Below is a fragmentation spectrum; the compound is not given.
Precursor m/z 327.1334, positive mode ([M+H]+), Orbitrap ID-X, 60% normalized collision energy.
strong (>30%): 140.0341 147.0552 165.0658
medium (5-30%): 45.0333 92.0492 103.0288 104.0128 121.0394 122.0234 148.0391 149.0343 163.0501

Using [M+H]+, the arithmetic 327.1334 - 1.0073 gives 326.1261 Da for M.
Within 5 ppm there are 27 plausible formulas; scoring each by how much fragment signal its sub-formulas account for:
C13H19ClN6O2 +1.0 ppm, 100%
C12H19N6O3P +1.5 ppm, 100%
C18H18N2O4 -1.6 ppm, 100%
C11H15FN8O3 +3.1 ppm, 100%
C11H18N8O2S -3.7 ppm, 74%
Tie-break: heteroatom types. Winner C18H18N2O4 (-1.6 ppm, RDBE 11); runner-up C13H19ClN6O2 needs more element kinds.
The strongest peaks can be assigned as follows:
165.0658 C8H9N2O2+, loss of C10H10O2
163.0501 C8H7N2O2+, loss of C10H12O2
147.0552 C8H7N2O+, loss of C10H12O3
121.0394 C6H5N2O+, loss of C12H14O3
45.0333 C2H5O+, loss of C16H14N2O3
So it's COC(=O)c1cccc(C(=O)N2CCOc3ccccc3C2C)n1, which fits C18H18N2O4.
